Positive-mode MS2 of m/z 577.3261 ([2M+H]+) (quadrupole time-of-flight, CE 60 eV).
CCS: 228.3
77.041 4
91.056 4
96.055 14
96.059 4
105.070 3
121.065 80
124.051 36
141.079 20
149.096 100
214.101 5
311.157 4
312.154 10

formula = C15H20N4O2
precursor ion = C30H41N8O4+
fragments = 149.096 C10H13O+; 124.051 C5H6N3O+; 121.065 C8H9O+
smiles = CCOc1cccc(C(C)NC(=O)Cc2nc(C)n[nH]2)c1
